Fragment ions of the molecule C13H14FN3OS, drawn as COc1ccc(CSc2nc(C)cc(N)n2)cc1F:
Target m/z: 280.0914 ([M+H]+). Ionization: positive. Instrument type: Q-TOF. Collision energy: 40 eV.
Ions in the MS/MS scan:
    77.0389, int 91 "C6H5+"
    96.0374, int 23 "C6H5F+"
    105.0337, int 86 "C7H5O+"
    109.0452, int 27 "C7H6F+"
    139.0557, int 999 "C8H8FO+"
Ion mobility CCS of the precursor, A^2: 162.7
